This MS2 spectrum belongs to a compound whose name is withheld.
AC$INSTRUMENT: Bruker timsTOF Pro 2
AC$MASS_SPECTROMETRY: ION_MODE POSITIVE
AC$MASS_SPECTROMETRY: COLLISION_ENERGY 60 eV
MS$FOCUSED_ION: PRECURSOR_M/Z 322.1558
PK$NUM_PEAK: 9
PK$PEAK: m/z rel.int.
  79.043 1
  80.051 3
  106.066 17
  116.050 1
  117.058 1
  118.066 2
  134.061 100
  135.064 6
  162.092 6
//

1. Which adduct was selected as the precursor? [M+H]+
2. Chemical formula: C19H19N3O2
3. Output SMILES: O=C(NC1CCCOC1c1ccncc1)c1cc2ccccn2c1
